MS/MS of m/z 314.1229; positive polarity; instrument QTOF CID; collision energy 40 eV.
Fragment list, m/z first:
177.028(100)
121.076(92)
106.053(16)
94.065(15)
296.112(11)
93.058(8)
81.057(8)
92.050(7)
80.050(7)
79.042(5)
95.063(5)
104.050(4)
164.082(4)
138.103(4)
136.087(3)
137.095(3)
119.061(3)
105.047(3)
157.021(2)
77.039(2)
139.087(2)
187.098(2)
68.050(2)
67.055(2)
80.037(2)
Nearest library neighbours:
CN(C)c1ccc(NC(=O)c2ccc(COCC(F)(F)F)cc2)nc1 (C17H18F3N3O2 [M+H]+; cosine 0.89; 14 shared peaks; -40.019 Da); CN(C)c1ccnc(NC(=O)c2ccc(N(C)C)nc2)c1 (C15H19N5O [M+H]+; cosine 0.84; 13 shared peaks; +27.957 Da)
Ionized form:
[M+H]+
Suggest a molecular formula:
C13H14F3N5O
Translate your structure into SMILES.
CN(C)c1ccc(NC(=O)c2cnn(CC(F)(F)F)c2)nc1
Which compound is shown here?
N-[5-(dimethylamino)pyridin-2-yl]-1-(2,2,2-trifluoroethyl)-1H-pyrazole-4-carboxamide
